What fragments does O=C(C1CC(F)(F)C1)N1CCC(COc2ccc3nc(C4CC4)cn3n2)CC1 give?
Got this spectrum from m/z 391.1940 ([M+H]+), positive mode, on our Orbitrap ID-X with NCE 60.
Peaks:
[98.096,100.0]
[176.082,99.3]
[149.023,12.1]
[148.050,8.2]
[119.030,2.6]
[55.018,2.5]
